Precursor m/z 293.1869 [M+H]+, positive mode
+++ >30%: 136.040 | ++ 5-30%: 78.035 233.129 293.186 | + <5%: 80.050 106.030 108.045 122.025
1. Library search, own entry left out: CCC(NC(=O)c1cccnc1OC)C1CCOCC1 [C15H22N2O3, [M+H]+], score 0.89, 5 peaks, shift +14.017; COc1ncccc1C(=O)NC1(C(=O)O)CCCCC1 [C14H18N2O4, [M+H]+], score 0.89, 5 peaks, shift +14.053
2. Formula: C16H24N2O3
3. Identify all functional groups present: amide, methoxy, pyridine
4. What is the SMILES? CCCOC1CCCN(C(=O)c2cccnc2OC)CC1
5. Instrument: Bruker timsTOF Pro 2
6. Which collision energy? 20/40/60 eV combined
7. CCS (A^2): 167.0
